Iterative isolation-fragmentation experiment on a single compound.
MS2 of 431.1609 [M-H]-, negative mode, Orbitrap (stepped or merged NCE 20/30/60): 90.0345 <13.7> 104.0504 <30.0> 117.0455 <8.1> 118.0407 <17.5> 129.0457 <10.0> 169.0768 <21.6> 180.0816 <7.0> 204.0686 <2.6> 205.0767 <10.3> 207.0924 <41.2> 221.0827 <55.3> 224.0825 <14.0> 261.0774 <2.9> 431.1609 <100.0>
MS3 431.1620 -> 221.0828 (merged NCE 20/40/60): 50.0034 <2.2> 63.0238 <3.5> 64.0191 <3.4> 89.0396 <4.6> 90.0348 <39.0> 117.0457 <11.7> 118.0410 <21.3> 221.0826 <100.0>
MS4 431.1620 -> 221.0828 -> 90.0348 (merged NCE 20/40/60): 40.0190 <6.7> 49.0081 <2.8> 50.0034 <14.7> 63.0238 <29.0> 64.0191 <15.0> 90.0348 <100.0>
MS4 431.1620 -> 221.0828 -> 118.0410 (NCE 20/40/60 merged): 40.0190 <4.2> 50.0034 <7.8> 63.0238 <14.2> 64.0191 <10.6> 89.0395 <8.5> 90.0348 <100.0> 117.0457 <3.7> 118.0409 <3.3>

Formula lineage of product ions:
C26H19N6O- -(C13H10N2O)-> C13H9N4-
{"formula": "C26H20N6O", "smiles": "O=C(Cn1nnc(-c2ccncc2)c1-c1ccccc1)Nc1ccc(-c2ccccc2)cn1", "name": "IWP-O1"}
